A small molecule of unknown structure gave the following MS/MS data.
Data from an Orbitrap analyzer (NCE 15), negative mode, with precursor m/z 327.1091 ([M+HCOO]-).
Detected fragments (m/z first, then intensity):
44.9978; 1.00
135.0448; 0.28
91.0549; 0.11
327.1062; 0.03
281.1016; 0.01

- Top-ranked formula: C14H18O6
- Output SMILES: CC1OC(OC(=O)Cc2ccccc2)C(O)C(O)C1O
- Name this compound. Phenylacetyl 6-deoxy-alpha-L-talopyranoside
- Characteristic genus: Streptomyces
